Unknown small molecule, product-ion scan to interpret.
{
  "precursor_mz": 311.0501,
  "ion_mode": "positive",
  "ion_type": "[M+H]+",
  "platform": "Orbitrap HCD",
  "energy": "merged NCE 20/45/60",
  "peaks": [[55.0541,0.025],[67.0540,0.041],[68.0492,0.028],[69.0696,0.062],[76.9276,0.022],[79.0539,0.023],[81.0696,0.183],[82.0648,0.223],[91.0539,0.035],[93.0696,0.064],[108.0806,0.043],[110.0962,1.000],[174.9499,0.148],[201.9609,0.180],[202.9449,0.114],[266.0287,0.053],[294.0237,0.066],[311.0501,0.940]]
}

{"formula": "C12H15BrN4O", "smiles": "c1nc(C(=O)NC23CCCC2NCC3)ncc1Br"}
